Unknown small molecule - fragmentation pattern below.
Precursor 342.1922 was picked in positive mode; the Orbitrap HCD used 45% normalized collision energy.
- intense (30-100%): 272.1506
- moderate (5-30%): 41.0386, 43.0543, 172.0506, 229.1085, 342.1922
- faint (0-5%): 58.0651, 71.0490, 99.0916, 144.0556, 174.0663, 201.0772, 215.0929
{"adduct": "[M+H]+", "formula": "C18H23N5O2", "smiles": "c1cnc(-n2ccnc2)cc1C(=O)N1CCCN(C(=O)C(C)C)CC1"}
